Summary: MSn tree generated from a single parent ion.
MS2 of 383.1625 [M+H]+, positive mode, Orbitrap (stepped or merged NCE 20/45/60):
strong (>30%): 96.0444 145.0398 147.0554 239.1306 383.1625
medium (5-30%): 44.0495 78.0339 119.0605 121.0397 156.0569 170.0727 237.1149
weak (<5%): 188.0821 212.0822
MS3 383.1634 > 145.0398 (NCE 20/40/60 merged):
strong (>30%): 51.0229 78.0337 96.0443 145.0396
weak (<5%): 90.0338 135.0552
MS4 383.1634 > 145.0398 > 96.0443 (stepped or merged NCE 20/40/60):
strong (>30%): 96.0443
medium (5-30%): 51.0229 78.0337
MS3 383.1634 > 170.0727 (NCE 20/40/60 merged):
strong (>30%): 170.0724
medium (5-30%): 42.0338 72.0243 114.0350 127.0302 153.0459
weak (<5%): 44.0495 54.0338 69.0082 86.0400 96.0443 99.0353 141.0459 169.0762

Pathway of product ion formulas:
C19H20FN6O2+ -(C11H15FN4O)-> C8H5N2O+
C19H20FN6O2+ -(C12H11N3O)-> C7H9FN3O+
formula: C19H19FN6O2
smiles: O=c1cc(N2CC3CN(c4nc(C)c(F)c(=O)[nH]4)CC3C2)nc2ccccn12
